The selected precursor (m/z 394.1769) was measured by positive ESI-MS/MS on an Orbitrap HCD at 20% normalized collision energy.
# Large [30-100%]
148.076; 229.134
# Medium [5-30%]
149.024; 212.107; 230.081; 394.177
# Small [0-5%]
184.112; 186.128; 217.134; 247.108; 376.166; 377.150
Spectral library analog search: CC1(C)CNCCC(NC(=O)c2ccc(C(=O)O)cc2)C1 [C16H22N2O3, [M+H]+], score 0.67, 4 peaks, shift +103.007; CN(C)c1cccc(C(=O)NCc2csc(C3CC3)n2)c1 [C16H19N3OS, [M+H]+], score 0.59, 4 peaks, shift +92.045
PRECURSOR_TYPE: [M+H]+
What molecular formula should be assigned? C22H23N3O4
What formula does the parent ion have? C22H24N3O4+
Exercise: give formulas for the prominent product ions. 230.081 C13H12NO3+, 229.134 C14H17N2O+, 148.076 C9H10NO+
What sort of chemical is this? N-acylpiperidines
Structure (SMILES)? Cc1ccc2c(c1)C(=O)NC1(CCN(C(=O)c3ccc4c(c3)OCO4)CC1)N2C
